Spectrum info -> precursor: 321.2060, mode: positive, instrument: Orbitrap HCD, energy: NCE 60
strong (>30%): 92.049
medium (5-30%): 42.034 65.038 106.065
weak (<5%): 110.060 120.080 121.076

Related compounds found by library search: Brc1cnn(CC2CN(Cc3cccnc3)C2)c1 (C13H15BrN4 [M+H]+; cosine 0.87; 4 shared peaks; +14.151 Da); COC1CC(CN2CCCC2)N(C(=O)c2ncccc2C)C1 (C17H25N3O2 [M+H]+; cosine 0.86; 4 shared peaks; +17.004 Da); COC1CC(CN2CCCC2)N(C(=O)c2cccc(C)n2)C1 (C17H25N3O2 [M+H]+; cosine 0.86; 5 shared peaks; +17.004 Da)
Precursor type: [M+H]+
Neutral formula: C20H24N4
What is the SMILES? CC(C)(C)c1nc2ccccc2n1C1CN(Cc2cccnc2)C1
